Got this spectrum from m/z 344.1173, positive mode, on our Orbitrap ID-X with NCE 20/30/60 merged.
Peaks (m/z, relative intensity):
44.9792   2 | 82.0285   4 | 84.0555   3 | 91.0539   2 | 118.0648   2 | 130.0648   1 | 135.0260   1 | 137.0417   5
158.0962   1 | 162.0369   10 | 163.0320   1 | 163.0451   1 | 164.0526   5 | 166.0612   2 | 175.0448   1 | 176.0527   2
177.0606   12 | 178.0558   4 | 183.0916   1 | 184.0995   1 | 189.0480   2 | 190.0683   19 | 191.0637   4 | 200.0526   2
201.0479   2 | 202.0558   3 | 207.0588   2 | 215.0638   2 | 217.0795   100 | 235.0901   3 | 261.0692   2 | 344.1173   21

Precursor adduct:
[M+H]+
Calculated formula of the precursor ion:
C16H18N5O2S+
Fragment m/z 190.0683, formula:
C11H12NS+
Single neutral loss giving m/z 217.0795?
C4H5N3O2
Candidate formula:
C16H17N5O2S
Ring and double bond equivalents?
11
Key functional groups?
ester, aniline nitrogen, benzene ring, thiazole
SMILES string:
Cc1ccc(C)c2sc(N3CC(OC(=O)c4cn(C)nn4)C3)nc12
